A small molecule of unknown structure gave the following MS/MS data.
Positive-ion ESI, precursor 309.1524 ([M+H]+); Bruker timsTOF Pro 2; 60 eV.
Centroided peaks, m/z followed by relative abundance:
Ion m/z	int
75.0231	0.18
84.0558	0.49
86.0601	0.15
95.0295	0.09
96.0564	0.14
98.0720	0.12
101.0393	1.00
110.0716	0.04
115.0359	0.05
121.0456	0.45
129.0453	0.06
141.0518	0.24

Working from [M+H]+: M = 309.1524 - 1.0073 = 308.1451 Da.
My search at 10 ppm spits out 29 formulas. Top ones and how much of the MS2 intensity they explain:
C15H18F2N4O +0.8 ppm, 100%
C10H16N10O2 -2.1 ppm, 73%
C18H17FN4 +4.5 ppm, 85%
C8H15F3N10 +5.8 ppm, 60%
C15H21FN4S -6.4 ppm, 85%
The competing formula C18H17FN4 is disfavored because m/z 141.0518, explained by C15H18F2N4O as C8H7F2+, is not a subformula ion of it.
Final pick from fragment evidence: C15H18F2N4O, at +0.8 ppm, RDBE 8.
Explaining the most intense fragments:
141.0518 C8H7F2+, loss of C7H12N4O
98.0720 C4H8N3+, loss of C11H11F2NO
86.0601 C4H8NO+, loss of C11H11F2N3
84.0558 C3H6N3+, loss of C12H13F2NO
75.0231 C6H3+, loss of C9H16F2N4O
Interpreted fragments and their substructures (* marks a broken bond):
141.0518 *C(C)c1ccc(F)cc1F
98.0720 *C(*)c1nncn1C
86.0601 *C1CN(*)CCO1
84.0558 *c1nncn1C
ID: CC(c1ccc(F)cc1F)N1CCOC(c2nncn2C)C1  FORMULA: C15H18F2N4O
